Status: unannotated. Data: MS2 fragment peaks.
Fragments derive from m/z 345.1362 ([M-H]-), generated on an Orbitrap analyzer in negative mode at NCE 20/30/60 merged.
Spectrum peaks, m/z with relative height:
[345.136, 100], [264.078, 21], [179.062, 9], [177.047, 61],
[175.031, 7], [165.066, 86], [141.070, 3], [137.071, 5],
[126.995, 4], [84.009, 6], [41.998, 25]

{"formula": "C19H23ClN2O2", "smiles": "Cn1cccc1C(O)CNC(=O)C1(c2ccc(Cl)cc2)CCCC1"}
